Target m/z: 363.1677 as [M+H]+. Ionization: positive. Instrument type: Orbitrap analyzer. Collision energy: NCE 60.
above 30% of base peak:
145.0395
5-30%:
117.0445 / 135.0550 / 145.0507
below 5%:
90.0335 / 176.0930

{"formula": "C18H18N8O", "smiles": "Cn1ncc2c(N3CCN(C(=O)c4ccc5nc[nH]c5c4)CC3)ncnc21"}
